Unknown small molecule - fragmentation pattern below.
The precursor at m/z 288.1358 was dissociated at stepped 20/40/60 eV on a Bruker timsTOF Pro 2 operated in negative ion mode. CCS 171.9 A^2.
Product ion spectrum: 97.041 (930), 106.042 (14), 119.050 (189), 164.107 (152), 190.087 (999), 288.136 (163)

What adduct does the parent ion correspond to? [M-H]-. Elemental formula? C15H19N3O3. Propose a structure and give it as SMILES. Cc1cc(NC(=O)NC(C)CCc2ccc(O)cc2)on1. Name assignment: 1-[4-(4-hydroxyphenyl)butan-2-yl]-3-(3-methyl-1,2-oxazol-5-yl)urea.
